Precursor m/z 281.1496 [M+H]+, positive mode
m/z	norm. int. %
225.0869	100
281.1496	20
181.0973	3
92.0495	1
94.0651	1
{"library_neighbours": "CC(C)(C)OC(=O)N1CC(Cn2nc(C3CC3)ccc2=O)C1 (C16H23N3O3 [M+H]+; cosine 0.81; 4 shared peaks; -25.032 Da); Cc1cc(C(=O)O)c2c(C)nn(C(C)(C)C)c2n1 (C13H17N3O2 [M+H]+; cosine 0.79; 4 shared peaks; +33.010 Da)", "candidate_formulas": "C14H20N2O4 (+0.1 ppm), C12H22F2N2OS (+0.8 ppm), C8H21N6O3P (+3.7 ppm), C11H21FN2O5 (-4.0 ppm), C7H17F5N6 (-4.1 ppm); 9 CHNOPSFCl formulas within 5 ppm", "formula": "C14H20N2O4", "fragments": "225.0869 C10H13N2O4+", "rdbe": "6", "groups": "carboxylic acid; carbamate; pyridine", "smiles": "CC(C)(C)OC(=O)N(CCC(=O)O)Cc1cccnc1", "instrument": "Orbitrap ID-X", "collision_energy": "NCE 15"}
